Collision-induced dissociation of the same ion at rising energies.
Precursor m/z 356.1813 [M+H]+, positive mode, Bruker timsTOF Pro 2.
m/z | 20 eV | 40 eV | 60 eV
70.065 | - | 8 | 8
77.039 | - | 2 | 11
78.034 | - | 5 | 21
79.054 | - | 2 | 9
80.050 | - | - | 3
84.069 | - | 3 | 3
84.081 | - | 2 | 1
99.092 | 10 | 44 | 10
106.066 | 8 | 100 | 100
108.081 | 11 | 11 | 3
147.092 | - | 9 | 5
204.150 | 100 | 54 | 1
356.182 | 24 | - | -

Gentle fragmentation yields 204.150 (C12H18N3+) as the main ion, while stronger fragmentation makes 106.066 (C7H8N+) the main ion.
{"formula": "C15H20F3N7", "smiles": "CC(c1cccnc1)N1CCN(Cc2nnnn2CC(F)(F)F)CC1"}
